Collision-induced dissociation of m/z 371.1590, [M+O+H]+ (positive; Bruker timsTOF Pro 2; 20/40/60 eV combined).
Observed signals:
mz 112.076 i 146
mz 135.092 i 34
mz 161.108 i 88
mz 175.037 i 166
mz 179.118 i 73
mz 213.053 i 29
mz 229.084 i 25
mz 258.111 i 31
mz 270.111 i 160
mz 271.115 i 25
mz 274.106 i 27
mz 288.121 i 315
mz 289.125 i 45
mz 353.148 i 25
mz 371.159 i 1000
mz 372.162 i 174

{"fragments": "288.121 C14H17F3NO2+; 270.111 C14H15F3NO+; 258.111 C13H15F3NO+; 175.037 C8H6F3O+; 161.108 C10H13N2+; 135.092 C8H11N2+; 112.076 C6H10NO+", "formula": "C18H21F3N2O2", "groups": "alcohol; tertiary amine; nitrile; benzene ring; piperidine; trifluoromethyl", "smiles": "N#CC1(CN2CCC(O)(Cc3ccc(OC(F)(F)F)cc3)CC2)CC1", "name": "1-[(4-hydroxy-4-{[4-(trifluoromethoxy)phenyl]methyl}piperidin-1-yl)methyl]cyclopropane-1-carbonitrile"}
